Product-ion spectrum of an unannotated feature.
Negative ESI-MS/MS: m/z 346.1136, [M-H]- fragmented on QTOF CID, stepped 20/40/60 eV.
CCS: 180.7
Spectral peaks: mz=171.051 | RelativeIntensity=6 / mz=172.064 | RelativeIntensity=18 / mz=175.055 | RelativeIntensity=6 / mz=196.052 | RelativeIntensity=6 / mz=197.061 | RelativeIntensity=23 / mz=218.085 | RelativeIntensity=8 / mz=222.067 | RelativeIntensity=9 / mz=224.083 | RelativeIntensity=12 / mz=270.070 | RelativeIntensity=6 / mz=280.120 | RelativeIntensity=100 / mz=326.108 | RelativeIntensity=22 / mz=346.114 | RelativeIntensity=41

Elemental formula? C16H18FN5OS
Q: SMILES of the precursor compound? CSC1(C(=O)Nc2cc(-n3nnnc3C3CC3)ccc2F)CCC1
